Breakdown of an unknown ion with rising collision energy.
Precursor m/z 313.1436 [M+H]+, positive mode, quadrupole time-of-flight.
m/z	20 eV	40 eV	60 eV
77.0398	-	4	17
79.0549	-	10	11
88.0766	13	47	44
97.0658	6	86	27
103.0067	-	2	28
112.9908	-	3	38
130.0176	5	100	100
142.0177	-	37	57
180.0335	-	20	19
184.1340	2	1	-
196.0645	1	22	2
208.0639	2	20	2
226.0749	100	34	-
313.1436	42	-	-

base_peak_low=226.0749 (C10H13ClN3O+); base_peak_high=130.0176 (C4H5ClN3+)
Product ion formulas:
226.0749 C10H13ClN3O+, 208.0639 C10H11ClN3+, 196.0645 C9H11ClN3+, 180.0335 C8H7ClN3+, 142.0177 C5H5ClN3+, 130.0176 C4H5ClN3+, 112.9908 C4H2ClN2+, 97.0658 C6H9O+
Which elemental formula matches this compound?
C14H21ClN4O2
Chemical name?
5-chloro-N-{[4-(morpholin-4-yl)oxan-4-yl]methyl}pyrimidin-2-amine
What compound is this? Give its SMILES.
Clc1cnc(NCC2(N3CCOCC3)CCOCC2)nc1
